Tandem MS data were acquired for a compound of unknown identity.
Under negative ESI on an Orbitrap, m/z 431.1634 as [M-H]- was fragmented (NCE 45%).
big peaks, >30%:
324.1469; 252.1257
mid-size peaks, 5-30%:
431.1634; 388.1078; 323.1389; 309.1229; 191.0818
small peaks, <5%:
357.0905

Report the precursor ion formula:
C22H27N2O5S-
Annotation, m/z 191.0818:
C10H11N2O2-
Which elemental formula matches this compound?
C22H28N2O5S
Ring/double-bond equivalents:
10
Resolved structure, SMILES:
CCCOc1ccc(S(=O)(=O)Nc2ccc3c(c2)N(C(=O)COC)CCC3)cc1C
